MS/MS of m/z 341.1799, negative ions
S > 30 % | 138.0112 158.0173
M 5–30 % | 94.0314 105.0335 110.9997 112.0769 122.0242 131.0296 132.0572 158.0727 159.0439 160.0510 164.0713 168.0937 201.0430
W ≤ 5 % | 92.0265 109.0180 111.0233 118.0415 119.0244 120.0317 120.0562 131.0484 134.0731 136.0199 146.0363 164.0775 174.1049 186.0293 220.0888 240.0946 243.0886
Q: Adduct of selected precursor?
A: [M-H]-
Q: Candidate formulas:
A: C11H30N6O2S2 (0.0 ppm), C16H24F2N4O2 (+1.3 ppm), C19H26N4S (-1.9 ppm), C17H33Cl2FO (-6.1 ppm); 41 CHNOPSFCl formulas within 10 ppm
Q: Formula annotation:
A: C16H24F2N4O2
Q: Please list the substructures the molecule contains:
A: amide; lactam; pyrazole
Q: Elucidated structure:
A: CC(C)Cn1cc(NC(=O)C2CC(=O)N(C(C)C)C2)c(C(F)F)n1
Q: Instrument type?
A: Bruker timsTOF Pro 2
Q: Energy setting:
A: 60 eV
Q: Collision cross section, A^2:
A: 191.1
